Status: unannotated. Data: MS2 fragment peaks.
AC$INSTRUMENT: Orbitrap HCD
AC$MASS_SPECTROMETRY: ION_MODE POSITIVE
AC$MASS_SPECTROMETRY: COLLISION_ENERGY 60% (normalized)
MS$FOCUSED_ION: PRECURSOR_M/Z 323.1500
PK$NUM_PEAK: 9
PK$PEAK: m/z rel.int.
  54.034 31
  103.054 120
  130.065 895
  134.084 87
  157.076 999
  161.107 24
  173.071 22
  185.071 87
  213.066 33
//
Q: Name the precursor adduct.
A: [M+H]+
Q: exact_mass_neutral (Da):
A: 322.1430
Q: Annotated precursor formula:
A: C18H19N4O2+
Q: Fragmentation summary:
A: 185.071 C11H9N2O+; 157.076 C10H9N2+; 134.084 C8H10N2+
Q: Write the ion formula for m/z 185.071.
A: C11H9N2O+
Q: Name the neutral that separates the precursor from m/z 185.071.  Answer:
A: C7H10N2O
Q: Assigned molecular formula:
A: C18H18N4O2
Q: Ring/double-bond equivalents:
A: 12
Q: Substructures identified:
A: amide; benzene ring
Q: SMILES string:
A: C(Cn1cccc1)NC(=O)Cn1cc(-c2ccccc2)ncc1=O
